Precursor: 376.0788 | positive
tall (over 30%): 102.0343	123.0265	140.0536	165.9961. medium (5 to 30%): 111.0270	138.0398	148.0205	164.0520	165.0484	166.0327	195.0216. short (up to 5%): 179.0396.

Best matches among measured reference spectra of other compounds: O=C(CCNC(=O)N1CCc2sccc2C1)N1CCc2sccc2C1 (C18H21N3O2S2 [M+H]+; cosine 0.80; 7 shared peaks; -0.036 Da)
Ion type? [M+H]+
Computed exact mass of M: 375.0711
Candidate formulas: C17H17N3O3S2 (+1.0 ppm), C15H19FNO5PS (+2.6 ppm), C11H18N7O2PS2 (+3.8 ppm), C16H22ClNO3S2 (-3.8 ppm); 143 CHNOPSFCl formulas within 10 ppm
What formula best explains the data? C17H17N3O3S2
Assign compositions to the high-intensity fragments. 195.0216 C8H7N2O2S+; 165.9961 C7H4NO2S+; 165.0484 C8H9N2S+; 148.0205 C8H6NS+; 140.0536 C7H10NS+; 123.0265 C7H7S+; 111.0270 C6H7S+; 102.0343 C7H4N+
Please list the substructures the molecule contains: amide; nitrile; sulfonamide; benzene ring; thiophene
In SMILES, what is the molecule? N#Cc1ccc(S(=O)(=O)NCCC(=O)N2CCc3sccc3C2)cc1
MS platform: Bruker timsTOF Pro 2
CE: 40 eV
CCS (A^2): 191.8
